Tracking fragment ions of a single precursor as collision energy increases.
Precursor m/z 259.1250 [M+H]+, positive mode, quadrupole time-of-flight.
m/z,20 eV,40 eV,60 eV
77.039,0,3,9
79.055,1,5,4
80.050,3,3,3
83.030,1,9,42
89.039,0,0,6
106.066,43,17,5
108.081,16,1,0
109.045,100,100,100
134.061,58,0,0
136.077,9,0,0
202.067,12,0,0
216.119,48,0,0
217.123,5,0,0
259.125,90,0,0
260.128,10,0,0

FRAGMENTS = 202.067 C12H9FNO+, 134.061 C8H8NO+, 109.045 C7H6F+
FORMULA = C15H15FN2O
SMILES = O=C(NCc1ccccc1F)c1[nH]ccc1C1CC1
